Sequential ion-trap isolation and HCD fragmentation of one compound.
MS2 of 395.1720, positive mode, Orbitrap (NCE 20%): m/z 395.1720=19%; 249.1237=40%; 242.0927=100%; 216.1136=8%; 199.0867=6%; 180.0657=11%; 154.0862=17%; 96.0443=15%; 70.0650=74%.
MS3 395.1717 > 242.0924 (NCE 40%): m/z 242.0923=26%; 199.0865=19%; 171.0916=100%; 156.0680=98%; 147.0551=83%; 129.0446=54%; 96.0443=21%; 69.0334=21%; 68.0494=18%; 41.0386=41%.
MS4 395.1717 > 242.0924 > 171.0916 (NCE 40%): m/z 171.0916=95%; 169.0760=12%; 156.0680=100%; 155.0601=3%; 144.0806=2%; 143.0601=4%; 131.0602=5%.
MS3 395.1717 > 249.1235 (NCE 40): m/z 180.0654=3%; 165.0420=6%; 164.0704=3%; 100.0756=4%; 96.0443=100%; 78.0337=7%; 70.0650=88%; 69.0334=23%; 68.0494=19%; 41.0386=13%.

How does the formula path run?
C21H23N4O4+ -(C8H11NO2)-> C13H12N3O2+ -(C2HNO2)-> C11H11N2+
C21H23N4O4+ -(C8H6N2O)-> C13H17N2O3+
Anyone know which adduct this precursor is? [M+H]+
Molecular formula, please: C21H22N4O4
Top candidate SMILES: COc1cccc(NC(=O)N2CCC(Oc3cnc4ccccc4n3)C2)c1OC
